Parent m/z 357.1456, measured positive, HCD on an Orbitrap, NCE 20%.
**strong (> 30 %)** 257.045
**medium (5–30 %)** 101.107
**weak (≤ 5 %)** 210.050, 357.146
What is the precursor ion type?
[M+H]+
Exact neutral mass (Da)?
356.1381
State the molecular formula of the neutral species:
C20H24N2S2
Top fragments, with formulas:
257.045 C15H13S2+, 101.107 C5H13N2+
What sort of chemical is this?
Benzothiepins / Dibenzothiepins
Contained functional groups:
tertiary amine; thioether; benzene ring; piperazine
Candidate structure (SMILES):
CSc1ccc2c(c1)C(N1CCN(C)CC1)Cc1ccccc1S2
